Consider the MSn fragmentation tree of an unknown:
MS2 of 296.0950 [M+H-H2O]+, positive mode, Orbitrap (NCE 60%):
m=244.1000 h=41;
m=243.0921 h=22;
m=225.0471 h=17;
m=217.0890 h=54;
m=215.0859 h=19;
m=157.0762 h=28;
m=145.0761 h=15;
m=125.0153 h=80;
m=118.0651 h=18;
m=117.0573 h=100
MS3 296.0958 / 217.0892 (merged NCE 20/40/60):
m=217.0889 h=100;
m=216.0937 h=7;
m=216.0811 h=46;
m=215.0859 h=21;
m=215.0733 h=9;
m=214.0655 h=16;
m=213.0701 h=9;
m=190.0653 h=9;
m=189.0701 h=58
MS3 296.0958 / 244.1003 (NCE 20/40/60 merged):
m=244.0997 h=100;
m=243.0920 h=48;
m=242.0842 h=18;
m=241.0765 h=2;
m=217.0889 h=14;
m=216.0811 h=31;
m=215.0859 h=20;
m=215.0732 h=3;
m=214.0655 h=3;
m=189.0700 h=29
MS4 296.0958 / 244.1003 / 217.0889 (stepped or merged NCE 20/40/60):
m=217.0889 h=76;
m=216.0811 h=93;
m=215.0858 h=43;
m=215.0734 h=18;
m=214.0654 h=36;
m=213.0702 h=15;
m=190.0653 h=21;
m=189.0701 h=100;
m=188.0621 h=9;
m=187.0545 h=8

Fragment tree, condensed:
C17H15ClN3+, minus ClH3N gives C17H12N2+, minus CHN gives C16H11N+
- So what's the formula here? C17H16ClN3O
- Chemical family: Benzenoids > Benzene and substituted derivatives > Diphenylmethanes
- Predicted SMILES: NCC(O)(c1ccc(Cl)cc1)c1ccc(-c2cn[nH]c2)cc1
